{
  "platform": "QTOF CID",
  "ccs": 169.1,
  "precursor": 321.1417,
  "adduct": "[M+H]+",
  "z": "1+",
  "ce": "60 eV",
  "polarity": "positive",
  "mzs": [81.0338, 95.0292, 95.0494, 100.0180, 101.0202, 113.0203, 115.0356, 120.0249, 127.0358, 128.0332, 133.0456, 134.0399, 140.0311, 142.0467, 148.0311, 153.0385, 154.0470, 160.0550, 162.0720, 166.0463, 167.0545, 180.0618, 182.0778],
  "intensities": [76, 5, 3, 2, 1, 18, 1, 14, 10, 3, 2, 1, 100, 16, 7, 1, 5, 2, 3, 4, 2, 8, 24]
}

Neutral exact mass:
320.1336
Peak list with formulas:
182.0778 C10H10F2N+, 142.0467 C7H6F2N+, 140.0311 C7H4F2N+, 113.0203 C6H3F2+, 81.0338 C5H5O+
The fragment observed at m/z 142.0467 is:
C7H6F2N+
Formula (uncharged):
C17H18F2N2O2
Sum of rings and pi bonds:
9
Resolved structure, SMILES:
O=C(CCc1ccco1)NC1CCN(c2ccc(F)cc2F)C1
